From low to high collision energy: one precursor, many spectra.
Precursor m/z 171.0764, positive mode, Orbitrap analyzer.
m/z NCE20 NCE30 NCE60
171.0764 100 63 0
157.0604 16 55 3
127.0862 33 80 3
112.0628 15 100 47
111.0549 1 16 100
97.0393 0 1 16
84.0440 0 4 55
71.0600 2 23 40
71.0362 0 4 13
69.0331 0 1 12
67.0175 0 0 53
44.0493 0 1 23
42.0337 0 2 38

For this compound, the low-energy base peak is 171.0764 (C7H11N2O3+) and the high-energy base peak is 111.0549 (C5H7N2O+).
adduct: [M+H]+
formula: C7H10N2O3
smiles: n1c(C)c(C(=O)O)c(OC)n1C
